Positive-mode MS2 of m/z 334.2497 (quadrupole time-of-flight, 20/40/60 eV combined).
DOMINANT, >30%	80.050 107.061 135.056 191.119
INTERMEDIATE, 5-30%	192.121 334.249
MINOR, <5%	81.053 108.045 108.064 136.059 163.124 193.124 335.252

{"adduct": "[M+H]+", "neutral_mass": "333.2416", "formula": "C19H31N3O2", "precursor_ion": "C19H32N3O2+", "fragments": "191.119 C11H15N2O+, 163.124 C10H15N2+, 135.056 C7H7N2O+, 107.061 C6H7N2+, 80.050 C5H6N+", "rdbe": "6", "groups": "amide, piperidine, pyrazole", "smiles": "C1C(OCCC)CCCN1C(=O)c1cnn(C(C)CC)c1C1CC1"}
